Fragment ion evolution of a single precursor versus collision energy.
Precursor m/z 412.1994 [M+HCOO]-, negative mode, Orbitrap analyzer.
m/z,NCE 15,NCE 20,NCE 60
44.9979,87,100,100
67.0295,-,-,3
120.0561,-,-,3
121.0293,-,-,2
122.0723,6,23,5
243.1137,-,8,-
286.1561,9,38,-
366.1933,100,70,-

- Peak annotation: 366.1933 C20H24N5O2-; 286.1561 C16H20N3O2-; 122.0723 C6H8N3-
- What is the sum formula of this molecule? C20H25N5O2
- Structure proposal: O=C(NCc1ccc(C(=O)N2CCCCC2)cc1)N1CCn2cncc2C1
